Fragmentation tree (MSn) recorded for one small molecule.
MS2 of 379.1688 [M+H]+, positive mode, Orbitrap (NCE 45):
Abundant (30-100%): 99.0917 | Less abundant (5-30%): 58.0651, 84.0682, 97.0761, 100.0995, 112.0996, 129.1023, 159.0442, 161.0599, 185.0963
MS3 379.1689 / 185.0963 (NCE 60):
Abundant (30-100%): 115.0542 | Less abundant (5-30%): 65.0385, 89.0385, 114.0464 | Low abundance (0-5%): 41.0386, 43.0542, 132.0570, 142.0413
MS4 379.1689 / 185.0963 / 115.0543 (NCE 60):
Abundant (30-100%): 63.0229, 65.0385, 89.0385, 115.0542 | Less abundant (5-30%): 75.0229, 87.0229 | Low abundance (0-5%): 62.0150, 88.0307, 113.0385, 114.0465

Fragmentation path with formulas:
C19H27N2O4S+, minus C6H14N2O3S gives C13H13O+, minus C4H6O gives C9H7+
{"formula": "C19H26N2O4S", "smiles": "CCCOc1ccc2cc(S(=O)(=O)N3CCN(CCO)CC3)ccc2c1"}
